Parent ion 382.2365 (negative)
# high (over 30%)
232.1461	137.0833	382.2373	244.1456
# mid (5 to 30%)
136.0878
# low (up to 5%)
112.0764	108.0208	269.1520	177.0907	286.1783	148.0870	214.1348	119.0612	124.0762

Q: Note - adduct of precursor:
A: [M-H]-
Q: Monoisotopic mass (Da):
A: 383.2434
Q: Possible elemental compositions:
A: C20H29N7O (+1.1 ppm), C14H31F2N7O3 (-4.9 ppm), C12H30FN9O4 (+8.6 ppm); 36 CHNOPSFCl formulas within 10 ppm
Q: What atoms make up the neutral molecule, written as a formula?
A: C20H29N7O
Q: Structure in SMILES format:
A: c1(N(C)C)nccc(N2CCCC(c3n[nH]cc3NC(=O)C3CCCC3)C2)n1
Q: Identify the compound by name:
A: N-(3-{1-[2-(dimethylamino)pyrimidin-4-yl]piperidin-3-yl}-1H-pyrazol-4-yl)cyclopentanecarboxamide
Q: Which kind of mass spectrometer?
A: Bruker timsTOF Pro 2
Q: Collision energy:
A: 40 eV
Q: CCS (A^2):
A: 203.3
